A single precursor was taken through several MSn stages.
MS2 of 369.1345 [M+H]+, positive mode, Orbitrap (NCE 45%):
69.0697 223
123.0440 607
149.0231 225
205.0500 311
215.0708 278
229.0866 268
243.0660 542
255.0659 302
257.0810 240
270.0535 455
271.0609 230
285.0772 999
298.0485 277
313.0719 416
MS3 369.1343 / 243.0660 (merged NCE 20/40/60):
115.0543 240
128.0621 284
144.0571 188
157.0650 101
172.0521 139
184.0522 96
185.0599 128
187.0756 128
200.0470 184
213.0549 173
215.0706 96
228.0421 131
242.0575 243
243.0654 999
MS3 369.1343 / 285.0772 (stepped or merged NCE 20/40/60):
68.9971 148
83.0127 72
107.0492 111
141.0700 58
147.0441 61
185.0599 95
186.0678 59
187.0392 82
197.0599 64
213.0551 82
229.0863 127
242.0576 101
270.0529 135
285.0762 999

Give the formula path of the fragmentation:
C21H21O6+, minus C7H10O2 gives C14H11O4+
C21H21O6+, minus C5H8O gives C16H13O5+
FORMULA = C21H20O6
CLASS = Phenylpropanoids and polyketides > Isoflavonoids > Hydroxyisoflavonoids
NP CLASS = Shikimates and Phenylpropanoids > Coumarins
SMILES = COc1c(CC=C(C)C)c(O)cc2oc(=O)c(-c3ccc(O)cc3O)cc12
NAME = Glycycoumarin
REPORTED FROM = Glycyrrhiza uralensis, Glycyrrhiza glabra, among others
